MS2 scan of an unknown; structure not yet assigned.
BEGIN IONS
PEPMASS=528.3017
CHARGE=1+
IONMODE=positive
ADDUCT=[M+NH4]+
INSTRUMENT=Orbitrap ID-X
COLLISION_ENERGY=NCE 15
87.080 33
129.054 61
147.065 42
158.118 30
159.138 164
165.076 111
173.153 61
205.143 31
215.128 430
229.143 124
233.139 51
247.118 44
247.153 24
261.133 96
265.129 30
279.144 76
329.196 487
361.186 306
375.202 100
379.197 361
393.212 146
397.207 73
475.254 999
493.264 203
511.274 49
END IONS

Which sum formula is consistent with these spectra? C23H42O12
What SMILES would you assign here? CCC(C)C(O)C(=O)OC(C(=O)OC(C(=O)OCC(O)C(O)C(O)C(O)CO)C(C)CC)C(C)C
